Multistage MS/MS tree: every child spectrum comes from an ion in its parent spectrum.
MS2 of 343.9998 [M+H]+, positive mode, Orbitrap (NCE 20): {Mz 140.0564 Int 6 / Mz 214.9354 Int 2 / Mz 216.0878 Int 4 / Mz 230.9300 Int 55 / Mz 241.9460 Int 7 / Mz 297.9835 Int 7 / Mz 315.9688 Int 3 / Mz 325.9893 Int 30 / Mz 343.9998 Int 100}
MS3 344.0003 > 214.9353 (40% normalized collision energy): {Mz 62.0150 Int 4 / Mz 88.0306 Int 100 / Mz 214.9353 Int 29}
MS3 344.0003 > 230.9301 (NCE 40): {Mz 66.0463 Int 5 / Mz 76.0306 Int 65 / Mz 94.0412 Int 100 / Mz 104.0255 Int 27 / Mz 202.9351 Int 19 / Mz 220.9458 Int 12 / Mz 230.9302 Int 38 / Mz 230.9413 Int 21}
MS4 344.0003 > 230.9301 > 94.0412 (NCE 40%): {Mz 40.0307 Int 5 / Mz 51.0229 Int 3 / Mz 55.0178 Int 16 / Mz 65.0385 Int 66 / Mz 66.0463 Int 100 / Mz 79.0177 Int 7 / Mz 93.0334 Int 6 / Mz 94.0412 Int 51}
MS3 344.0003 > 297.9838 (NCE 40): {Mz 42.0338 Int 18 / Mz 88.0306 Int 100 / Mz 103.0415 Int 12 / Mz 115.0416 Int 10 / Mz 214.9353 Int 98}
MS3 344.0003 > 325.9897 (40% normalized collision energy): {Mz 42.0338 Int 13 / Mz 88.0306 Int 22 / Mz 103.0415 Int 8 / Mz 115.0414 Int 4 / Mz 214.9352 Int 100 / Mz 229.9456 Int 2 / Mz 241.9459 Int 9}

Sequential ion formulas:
C10H11IN5O+ -(C3H7N5O)-> C7H4I+
C10H11IN5O+ -(C3H7N5)-> C7H4IO+
C10H11IN5O+ -(H2N2O)-> C10H9IN3+
C10H11IN5O+ -(H2O)-> C10H9IN5+
formula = C10H10IN5O
smiles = CCn1nnc(NC(=O)c2ccccc2I)n1
